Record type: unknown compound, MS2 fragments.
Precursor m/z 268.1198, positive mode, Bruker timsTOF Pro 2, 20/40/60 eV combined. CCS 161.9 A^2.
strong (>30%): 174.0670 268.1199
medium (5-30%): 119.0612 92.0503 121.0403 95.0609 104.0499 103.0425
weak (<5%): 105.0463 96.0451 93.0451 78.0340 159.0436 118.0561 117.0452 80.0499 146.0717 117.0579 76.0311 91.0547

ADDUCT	[M+H]+
FORMULA	C14H13N5O
GROUPS	amide; pyridine; pyrazole
SMILES	Cn1ncc(C(=O)Nc2cccnc2)c1-n1cccc1
